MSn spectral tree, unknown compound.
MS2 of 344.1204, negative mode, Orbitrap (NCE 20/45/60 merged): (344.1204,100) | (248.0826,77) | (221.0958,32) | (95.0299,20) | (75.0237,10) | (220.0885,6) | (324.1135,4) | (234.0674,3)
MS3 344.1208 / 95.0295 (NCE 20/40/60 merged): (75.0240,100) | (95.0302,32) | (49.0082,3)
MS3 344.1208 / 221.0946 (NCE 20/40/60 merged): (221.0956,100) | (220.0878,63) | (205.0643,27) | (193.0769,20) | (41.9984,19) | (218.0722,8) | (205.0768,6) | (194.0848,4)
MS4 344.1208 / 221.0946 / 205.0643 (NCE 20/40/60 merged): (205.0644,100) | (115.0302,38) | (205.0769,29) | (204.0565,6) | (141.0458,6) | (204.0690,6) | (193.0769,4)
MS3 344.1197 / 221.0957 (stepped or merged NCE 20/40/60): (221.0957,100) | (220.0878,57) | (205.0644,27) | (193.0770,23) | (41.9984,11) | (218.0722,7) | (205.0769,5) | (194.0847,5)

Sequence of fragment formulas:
C21H15FN3O-, minus C15H11N3O gives C6H4F-
C21H15FN3O-, minus C7H4FO gives C14H11N3-, minus CH4 gives C13H7N3-
ADDUCT	[M-H]-
FORMULA	C21H16FN3O
SMILES	Cc1cc(-c2nc3ccccc3[nH]2)ccc1NC(=O)c1ccccc1F
